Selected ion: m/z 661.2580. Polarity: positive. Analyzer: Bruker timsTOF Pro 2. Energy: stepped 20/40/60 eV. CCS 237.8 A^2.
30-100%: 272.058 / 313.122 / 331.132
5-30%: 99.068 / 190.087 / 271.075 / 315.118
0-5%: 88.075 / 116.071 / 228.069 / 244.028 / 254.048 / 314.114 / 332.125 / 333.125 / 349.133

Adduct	[2M+H]+
Formula	C14H22N2O5S
Fragments	331.132 C14H23N2O5S+, 313.122 C14H21N2O4S+, 272.058 C11H14NO5S+, 190.087 C11H12NO2+, 116.071 C5H10NO2+
Smiles	CC(C)NS(=O)(=O)c1ccc(OCC(=O)NCCCO)cc1
